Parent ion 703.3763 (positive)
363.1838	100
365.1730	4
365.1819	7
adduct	[2M+Na]+
neutral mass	340.1933
formula	C16H28N4O2S
instrument	Bruker timsTOF Pro 2
collision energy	60 eV
ccs	264.2
